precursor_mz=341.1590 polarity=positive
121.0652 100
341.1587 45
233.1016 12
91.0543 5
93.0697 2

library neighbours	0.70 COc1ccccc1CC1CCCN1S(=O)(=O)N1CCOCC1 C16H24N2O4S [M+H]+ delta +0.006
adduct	[M+H]+
formula	C16H19F3N4O
fragments	233.1016 C9H12F3N4+, 121.0652 C8H9O+, 91.0543 C7H7+
smiles	COc1ccccc1CN(C)c1nc(N(C)C)cc(C(F)(F)F)n1
instrument	Bruker timsTOF Pro 2
collision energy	20 eV
ccs	169.7
